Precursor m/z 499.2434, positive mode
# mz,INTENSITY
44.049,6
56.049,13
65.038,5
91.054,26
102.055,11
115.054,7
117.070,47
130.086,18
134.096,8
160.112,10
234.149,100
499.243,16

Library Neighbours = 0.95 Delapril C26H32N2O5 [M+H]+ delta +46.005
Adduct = [M+H]+
Candidate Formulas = C28H33ClF2N4 (-0.1 ppm), C27H34N2O7 (-1.0 ppm), C23H30F4N6O2 (-1.0 ppm), C39H30 (+2.8 ppm); 121 CHNOPSFCl formulas within 5 ppm
Formula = C27H34N2O7
Diagnostic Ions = 91.054 = benzyl/tropylium
Class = Organic acids and derivatives > Carboxylic acids and derivatives > Amino acids, peptides, and analogues
Smiles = CCOC(=O)C(CCc1ccccc1)NC(C)C(=O)N1Cc2cc(OC)c(OC)cc2CC1C(=O)O
Name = Moexipril
Instrument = Orbitrap ID-X, MSn scans merged into one pseudo-MS2
Collision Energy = merged NCE 15/20/30/40/60
